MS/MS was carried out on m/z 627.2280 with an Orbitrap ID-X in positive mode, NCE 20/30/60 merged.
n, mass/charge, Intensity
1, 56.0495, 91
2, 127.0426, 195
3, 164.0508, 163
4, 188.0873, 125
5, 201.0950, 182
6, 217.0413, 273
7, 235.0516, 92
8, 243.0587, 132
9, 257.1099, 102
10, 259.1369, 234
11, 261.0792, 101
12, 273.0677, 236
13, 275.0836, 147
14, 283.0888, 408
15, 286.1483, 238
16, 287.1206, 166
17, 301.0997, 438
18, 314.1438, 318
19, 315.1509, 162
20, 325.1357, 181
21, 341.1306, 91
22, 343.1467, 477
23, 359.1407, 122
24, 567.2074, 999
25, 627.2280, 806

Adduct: [M+H]+
Neutral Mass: 626.2188
Candidate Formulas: C19H41ClF5N6O5PS (+0.3 ppm), C23H39FN6O9S2 (+0.5 ppm), C25H36FN8O6PS (+1.1 ppm), C31H32F2N4O8 (+3.0 ppm), C23H48ClN2O9PS2 (-3.2 ppm); 433 CHNOPSFCl formulas within 5 ppm
Formula: C31H32F2N4O8
Fragments: 567.2074 C29H29F2N4O6+; 188.0873 C12H11FN+; 164.0508 C9H7FNO+
Groups: carboxylic acid, amide, alcohol, aniline nitrogen, carbamate, benzene ring, pyridine
Smiles: c1(N2CCC(O)(COc3ccc(N4CC(CNC(C)=O)OC4=O)cc3F)CC2)cc2c(cc1F)c(=O)c(C(=O)O)cn2C1CC1
